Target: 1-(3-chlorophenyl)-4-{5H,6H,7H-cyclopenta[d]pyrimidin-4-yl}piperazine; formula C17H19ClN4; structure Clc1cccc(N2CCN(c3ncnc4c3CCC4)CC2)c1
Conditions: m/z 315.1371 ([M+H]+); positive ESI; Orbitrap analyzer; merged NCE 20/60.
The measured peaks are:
107.0603 3 C6H7N2+
121.0760 19 C7H9N2+
134.0839 2 C8H10N2+
135.0916 12
146.0713 2 C8H8N3+
148.0869 2 C8H10N3+
162.1026 29 C9H12N3+
315.1369 100 C17H20ClN4+
